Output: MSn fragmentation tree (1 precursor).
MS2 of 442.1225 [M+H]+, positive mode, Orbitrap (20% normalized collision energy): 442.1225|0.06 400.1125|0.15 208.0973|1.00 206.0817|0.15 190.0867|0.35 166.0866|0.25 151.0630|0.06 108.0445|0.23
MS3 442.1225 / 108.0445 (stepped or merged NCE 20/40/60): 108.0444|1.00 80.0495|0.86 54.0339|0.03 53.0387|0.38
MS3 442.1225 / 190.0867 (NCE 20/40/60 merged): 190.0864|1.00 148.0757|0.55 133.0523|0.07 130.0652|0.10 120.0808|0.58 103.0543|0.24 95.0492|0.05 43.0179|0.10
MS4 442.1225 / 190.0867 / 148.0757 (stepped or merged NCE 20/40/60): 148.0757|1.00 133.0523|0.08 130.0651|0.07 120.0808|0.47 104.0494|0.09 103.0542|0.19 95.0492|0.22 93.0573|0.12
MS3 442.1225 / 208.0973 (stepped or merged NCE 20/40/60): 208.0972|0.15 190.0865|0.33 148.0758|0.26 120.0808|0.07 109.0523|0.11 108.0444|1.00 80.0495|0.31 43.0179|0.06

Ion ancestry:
C19H19F3N3O6+, minus C13H13F3N2O5 gives C6H6NO+
C19H19F3N3O6+, minus C8H7F3N2O4 gives C11H12NO2+, minus C2H2O gives C9H10NO+
C19H19F3N3O6+, minus C8H5F3N2O3 gives C11H14NO3+
From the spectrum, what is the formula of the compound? C19H18F3N3O6
What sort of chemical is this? Benzenoids > Benzene and substituted derivatives > Anilides
Structure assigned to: Andarine
Resolved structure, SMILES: c1cc(NC(C)=O)ccc1OCC(C)(O)C(=O)Nc1ccc([N+](=O)[O-])c(C(F)(F)F)c1
